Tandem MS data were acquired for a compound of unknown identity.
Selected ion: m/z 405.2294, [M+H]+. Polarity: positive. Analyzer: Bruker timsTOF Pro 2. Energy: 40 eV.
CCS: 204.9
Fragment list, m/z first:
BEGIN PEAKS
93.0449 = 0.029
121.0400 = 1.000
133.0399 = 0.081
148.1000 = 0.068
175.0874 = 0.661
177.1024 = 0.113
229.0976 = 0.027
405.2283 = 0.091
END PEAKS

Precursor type [M+H]+; M(neutral) = 405.2294 - 1.0073 = 404.2221 Da.
formula_candidates=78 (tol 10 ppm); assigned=C24H28N4O2; error=+2.2 ppm; rdbe=13
My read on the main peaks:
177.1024 C10H13N2O+, loss of C14H16N2O
175.0874 C10H11N2O+, loss of C14H18N2O
148.1000 C9H12N2+, loss of C15H17N2O2
133.0399 C7H5N2O+, loss of C17H24N2O
121.0400 C6H5N2O+, loss of C18H24N2O
Bond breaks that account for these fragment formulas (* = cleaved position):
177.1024 *C(=O)c1ccc(NCC2CC2)nc1
175.0874 *C(=O)c1ccc(NCC2CC2)nc1
148.1000 *c1ccc(NCC2CC2)nc1
133.0399 *CNc1ccc(C(*)=O)cn1
Confirmed: COc1ccc2[nH]cc(C3CCN(C(=O)c4ccc(NCC5CC5)nc4)CC3)c2c1 (C24H28N4O2).
